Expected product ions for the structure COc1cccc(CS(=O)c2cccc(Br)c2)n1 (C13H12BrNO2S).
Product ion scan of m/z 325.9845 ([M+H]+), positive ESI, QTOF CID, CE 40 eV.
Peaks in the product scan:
{"peak_list": [[80.050, 6], [91.043, 9], [108.045, 14], [123.069, 100]]}
